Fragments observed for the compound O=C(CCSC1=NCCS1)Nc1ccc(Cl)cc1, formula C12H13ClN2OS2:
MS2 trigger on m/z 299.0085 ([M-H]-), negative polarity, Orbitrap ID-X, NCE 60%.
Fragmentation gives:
- abundant [over 30%]: 57.9751 [CNS-] / 126.0108
- less abundant [5 to 30%]: 70.0656
